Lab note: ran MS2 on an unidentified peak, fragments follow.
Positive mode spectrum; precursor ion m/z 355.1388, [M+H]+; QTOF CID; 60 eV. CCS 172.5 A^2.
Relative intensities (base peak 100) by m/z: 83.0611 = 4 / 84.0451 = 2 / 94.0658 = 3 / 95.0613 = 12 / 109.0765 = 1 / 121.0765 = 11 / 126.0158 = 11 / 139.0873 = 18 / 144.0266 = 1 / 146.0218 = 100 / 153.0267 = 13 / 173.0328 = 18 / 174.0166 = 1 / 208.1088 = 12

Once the [M+H]+ adduct is accounted for, M = 355.1388 - 1.0073 = 354.1315 Da.
Mass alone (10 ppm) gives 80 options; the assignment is C16H17F3N4O2, error +3.3 ppm, RDBE 9.
Proposed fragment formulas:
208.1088 C10H14N3O2+, loss of C6H4F3N
173.0328 C7H4F3N2+, loss of C9H14N2O2
146.0218 C6H3F3N+, loss of C10H15N3O2
121.0765 C7H9N2+, loss of C9H9F3N2O2
83.0611 C4H7N2+, loss of C12H11F3N2O2
Substructures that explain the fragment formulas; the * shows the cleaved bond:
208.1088 *C(=O)N1CCOC(Cn2cc(C)cn2)C1
146.0218 *c1ncccc1C(F)(F)F
121.0765 *CC(*)Cn1cc(C)cn1
83.0611 *n1cc(C)cn1
Correct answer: Cc1cnn(CC2CN(C(=O)c3ncccc3C(F)(F)F)CCO2)c1 with formula C16H17F3N4O2
